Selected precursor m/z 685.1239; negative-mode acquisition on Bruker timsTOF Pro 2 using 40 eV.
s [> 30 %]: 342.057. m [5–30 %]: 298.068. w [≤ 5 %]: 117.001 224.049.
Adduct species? [2M-H]-. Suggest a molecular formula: C15H18ClNO4S. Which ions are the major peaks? 342.057 C15H17ClNO4S-; 298.068 C14H17ClNO2S-; 117.001 C4H5O2S-. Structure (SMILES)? C=CCN(Cc1cc(C(=O)O)ccc1Cl)C1CCS(=O)(=O)C1.
